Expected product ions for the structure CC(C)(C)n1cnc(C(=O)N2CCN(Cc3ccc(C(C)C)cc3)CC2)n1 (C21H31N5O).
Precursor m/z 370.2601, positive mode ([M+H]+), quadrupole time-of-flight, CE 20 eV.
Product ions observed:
370.261	100% C21H32N5O+
314.199	71% C17H24N5O+
133.102	42% C10H13+
180.089	6% C7H10N5O+
238.167	3% C11H20N5O+
182.104	3% C7H12N5O+
236.152	2% C11H18N5O+
